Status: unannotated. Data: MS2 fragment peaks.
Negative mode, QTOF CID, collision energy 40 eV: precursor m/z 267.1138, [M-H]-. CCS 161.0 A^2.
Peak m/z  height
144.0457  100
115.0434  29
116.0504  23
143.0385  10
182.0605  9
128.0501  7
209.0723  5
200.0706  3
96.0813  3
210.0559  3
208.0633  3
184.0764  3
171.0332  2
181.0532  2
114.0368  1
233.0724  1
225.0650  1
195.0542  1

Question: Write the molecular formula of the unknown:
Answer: C16H16N2O2
Question: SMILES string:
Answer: c1(O)cnc2ccccc2c1C(=O)N(CC=C)CC=C
